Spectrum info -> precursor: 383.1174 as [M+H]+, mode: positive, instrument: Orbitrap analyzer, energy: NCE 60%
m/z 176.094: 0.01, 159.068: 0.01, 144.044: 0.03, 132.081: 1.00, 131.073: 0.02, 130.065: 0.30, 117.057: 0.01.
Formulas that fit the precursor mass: C19H18N4O3S (+0.4 ppm), C16H22ClF3N2OS (+2.0 ppm), C13H20ClF5N2O3 (+4.9 ppm); 74 CHNOPSFCl formulas within 5 ppm
Which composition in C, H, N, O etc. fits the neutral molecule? C19H18N4O3S
Major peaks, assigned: 144.044 C9H6NO+, 132.081 C9H10N+, 130.065 C9H8N+
Annotated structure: NC(=O)C1CCN(S(=O)(=O)c2cnn(-c3ccccc3)c2)c2ccccc21
